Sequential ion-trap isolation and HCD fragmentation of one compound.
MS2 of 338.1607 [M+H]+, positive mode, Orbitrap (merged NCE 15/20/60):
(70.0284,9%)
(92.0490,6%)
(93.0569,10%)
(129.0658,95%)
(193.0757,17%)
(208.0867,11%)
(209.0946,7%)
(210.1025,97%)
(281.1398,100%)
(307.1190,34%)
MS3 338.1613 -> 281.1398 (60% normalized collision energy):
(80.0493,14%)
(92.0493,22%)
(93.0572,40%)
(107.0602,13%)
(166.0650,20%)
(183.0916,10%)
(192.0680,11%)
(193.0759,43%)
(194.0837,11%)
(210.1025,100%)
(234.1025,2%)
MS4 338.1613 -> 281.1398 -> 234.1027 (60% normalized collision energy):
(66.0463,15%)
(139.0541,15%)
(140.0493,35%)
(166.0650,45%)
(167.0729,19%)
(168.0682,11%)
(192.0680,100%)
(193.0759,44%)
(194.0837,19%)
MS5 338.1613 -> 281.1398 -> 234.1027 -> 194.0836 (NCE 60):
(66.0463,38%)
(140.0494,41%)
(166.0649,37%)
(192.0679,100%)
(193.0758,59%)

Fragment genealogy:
C18H20N5O2+ -(C2H3NO)-> C16H17N4O+ -(CH5NO)-> C15H12N3+ -(C2H2N)-> C13H10N2+
formula	C18H19N5O2
smiles	CNC(=O)NCCC(=O)Nc1ccc(-n2ncc3ccccc32)cc1
name	N-[4-(1H-indazol-1-yl)phenyl]-3-[(methylcarbamoyl)amino]propanamide
